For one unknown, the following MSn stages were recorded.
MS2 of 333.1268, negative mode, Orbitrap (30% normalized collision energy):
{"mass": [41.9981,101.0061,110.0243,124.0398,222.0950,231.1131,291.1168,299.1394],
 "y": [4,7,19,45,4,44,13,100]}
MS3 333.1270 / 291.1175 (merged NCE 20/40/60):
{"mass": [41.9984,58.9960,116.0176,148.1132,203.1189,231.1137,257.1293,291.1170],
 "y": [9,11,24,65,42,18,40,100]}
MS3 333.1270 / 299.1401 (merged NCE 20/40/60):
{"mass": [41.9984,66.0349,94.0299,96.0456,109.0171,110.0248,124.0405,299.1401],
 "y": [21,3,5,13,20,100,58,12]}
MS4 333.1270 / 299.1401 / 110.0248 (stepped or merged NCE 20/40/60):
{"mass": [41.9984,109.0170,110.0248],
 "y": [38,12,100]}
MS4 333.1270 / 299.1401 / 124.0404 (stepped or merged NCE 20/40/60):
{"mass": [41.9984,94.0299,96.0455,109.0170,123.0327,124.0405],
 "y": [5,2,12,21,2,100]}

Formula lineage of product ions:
C17H21N2O3S-, minus C2H2O gives C15H19N2O2S-
C17H21N2O3S-, minus H2S gives C17H19N2O3-, minus C12H15NO gives C5H4NO2-
C17H21N2O3S-, minus H2S gives C17H19N2O3-, minus C11H13NO gives C6H6NO2-
ADDUCT: [M-H]-
FORMULA: C17H22N2O3S
SMILES: CCCCc1ccc(NC(=O)CN2C(=O)CSC(C)C2=O)cc1
